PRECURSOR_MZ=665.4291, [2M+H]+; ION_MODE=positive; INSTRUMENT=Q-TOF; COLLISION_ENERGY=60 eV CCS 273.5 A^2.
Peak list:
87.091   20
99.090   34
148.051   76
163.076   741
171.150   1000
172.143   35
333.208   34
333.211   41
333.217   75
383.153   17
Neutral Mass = 332.2100
Formula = C19H28N2O3
Rdbe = 7
Groups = amide, phenol, tertiary amine, benzene ring, piperazine
Smiles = C1CN(C(=O)c2ccc(C(C)C)cc2O)CCN1C1CCOCC1
Name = 2-[4-(oxan-4-yl)piperazine-1-carbonyl]-5-(propan-2-yl)phenol
